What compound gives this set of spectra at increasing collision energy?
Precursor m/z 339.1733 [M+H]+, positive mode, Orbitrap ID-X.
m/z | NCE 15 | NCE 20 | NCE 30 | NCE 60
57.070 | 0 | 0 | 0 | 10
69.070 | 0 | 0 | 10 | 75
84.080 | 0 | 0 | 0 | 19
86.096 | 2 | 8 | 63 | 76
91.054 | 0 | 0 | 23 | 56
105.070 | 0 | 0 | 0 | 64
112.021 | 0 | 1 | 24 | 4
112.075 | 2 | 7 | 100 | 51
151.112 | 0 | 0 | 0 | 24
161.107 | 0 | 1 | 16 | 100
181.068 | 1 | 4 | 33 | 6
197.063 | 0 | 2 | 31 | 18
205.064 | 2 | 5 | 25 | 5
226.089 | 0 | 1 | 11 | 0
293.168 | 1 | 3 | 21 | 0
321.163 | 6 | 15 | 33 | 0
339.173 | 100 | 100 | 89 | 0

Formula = C17H26N2O3S
Smiles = c1cc(C(C)(C)C)ccc1S(=O)(=O)NCC(=O)N1CCCCC1
